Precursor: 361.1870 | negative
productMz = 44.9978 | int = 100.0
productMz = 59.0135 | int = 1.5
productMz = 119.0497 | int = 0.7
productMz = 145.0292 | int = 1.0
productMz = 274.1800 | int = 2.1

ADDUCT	[M+HCOO]-
NEUTRAL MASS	316.1886
CANDIDATE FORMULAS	C16H28O6 (+0.7 ppm), C10H21FN10O (+1.3 ppm), C17H24N4O2 (-3.6 ppm), C9H26ClFN8O (-4.5 ppm); 12 CHNOPSFCl formulas within 5 ppm
FORMULA	C16H28O6
PRECURSOR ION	C17H29O8-
FRAGMENTS	44.9978 CHO2-
GROUPS	alcohol; glycoside; prenyl
NAME	Geranyl beta-D-glucopyranoside
SMILES	CC(C)=CCCC(C)=CCOC1OC(CO)C(O)C(O)C1O
MAIN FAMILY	Zingiberaceae
INSTRUMENT	Orbitrap ID-X
COLLISION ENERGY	NCE 60%
